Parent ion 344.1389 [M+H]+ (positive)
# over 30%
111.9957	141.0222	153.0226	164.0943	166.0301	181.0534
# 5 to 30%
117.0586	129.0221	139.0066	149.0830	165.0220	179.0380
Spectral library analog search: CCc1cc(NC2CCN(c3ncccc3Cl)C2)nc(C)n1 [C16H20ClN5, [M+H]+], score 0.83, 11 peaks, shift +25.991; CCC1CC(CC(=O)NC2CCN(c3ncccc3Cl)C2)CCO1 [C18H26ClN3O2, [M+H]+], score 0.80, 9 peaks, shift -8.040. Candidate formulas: C16H18ClN7 (+1.2 ppm), C10H20ClF2N7O2 (-5.5 ppm), C13H21F4N3OS (-7.4 ppm); 57 CHNOPSFCl formulas within 10 ppm. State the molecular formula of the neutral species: C16H18ClN7. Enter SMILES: CCc1nnc2ccc(NC3CCN(c4ncccc4Cl)C3)nn12. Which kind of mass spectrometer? Bruker timsTOF Pro 2. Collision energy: 60 eV. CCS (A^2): 182.7.
